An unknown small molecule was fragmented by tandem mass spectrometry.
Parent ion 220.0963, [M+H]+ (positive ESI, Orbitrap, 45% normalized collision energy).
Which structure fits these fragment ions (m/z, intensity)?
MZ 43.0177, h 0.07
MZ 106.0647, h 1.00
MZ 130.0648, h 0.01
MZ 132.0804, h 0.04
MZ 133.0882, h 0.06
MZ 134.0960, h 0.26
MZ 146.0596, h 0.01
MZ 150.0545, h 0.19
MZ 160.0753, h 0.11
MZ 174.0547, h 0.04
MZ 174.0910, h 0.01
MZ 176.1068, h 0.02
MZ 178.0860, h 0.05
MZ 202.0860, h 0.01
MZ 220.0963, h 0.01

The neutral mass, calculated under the [M+H]+ assumption, is 220.0963 - 1.0073 = 219.0890 Da.
Q: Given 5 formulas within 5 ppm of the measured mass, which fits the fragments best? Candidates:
C10H15F2NS -1.4 ppm, 70%
C7H14ClN5O +1.5 ppm, 9%
C6H14N5O2P +2.3 ppm, 45%
C12H13NO3 -2.4 ppm, 100%
C7H13F4NO2 +3.6 ppm, 0%
Annotation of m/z 150.0545 as C8H8NO2+ requires C12H13NO3; C10H15F2NS cannot supply it.
C12H13NO3 (-2.4 ppm, RDBE 7) gives the best fit to the product ions.
Product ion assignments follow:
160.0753 C10H10NO+, loss of C2H4O2
150.0545 C8H8NO2+, loss of C4H6O
134.0960 C9H12N+, loss of C3H2O3
106.0647 C7H8N+, loss of C5H6O3
43.0177 C2H3O+, loss of C10H11NO2
Parts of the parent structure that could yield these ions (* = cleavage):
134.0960 *c1ccc2c(c1)CCCN2*
Formula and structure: C12H13NO3; CC(=O)N1CCCc2cc(C(=O)O)ccc21
